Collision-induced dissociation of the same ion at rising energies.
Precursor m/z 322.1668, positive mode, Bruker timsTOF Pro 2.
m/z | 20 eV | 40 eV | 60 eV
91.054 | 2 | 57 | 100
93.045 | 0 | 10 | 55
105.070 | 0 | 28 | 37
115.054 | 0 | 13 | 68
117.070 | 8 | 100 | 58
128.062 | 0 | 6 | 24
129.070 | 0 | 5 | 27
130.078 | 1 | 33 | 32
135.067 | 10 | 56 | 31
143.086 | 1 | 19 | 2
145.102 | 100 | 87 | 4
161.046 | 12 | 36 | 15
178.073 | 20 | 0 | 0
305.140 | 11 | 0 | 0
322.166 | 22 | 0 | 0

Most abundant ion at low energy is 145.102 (C11H13+); at high energy it is 91.054 (C7H7+).
{"adduct": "[M+H]+", "formula": "C18H19N5O", "smiles": "CC1CC1C(NC(=O)Nc1nnc2ccccn12)c1ccccc1"}
